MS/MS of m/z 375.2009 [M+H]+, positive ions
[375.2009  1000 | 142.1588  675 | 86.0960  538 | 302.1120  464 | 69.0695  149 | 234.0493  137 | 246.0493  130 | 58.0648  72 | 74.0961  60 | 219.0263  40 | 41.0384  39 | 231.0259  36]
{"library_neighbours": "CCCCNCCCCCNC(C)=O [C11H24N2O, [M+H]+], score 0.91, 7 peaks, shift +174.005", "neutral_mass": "374.1940", "candidate_formulas": "C20H27FN4S (-1.1 ppm), C12H31N4O7P (+1.6 ppm), C11H30N6O6S (-3.0 ppm), C20H24F2N4O (+4.8 ppm); 33 CHNOPSFCl formulas within 5 ppm", "formula": "C20H27FN4S", "precursor_ion": "C20H28FN4S+", "fragments": "302.1120 C16H17FN3S+, 234.0493 C11H9FN3S+, 142.1588 C9H20N+, 86.0960 C5H12N+, 69.0695 C5H9+", "smiles": "CCN(CC)CCCC(C)Nc1c(C#N)c(SC)nc2ccc(F)cc12", "instrument": "Orbitrap ID-X", "collision_energy": "NCE 20/30/45/60 merged"}
